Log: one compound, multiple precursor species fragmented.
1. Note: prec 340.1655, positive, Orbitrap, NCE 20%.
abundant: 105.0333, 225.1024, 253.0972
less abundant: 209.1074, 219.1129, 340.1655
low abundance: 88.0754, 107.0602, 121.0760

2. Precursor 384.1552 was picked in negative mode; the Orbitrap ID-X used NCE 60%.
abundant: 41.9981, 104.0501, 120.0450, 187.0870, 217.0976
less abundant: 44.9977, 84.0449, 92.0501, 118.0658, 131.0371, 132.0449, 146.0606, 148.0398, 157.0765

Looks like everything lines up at 339.1582 from 340.1655 as [M+H]+; 339.1570 from 384.1552 as [M+HCOO]- neutral.
Formula: C19H21N3O3
Fragments: from the [M+HCOO]- precursor, 217.0976 C12H13N2O2-; 187.0870 C11H11N2O-; 120.0450 C7H6NO-; 104.0501 C7H6N-; 41.9981 CNO-
Smiles: O=C(NC(Cc1cccnc1)C(=O)NC1CCOC1)c1ccccc1
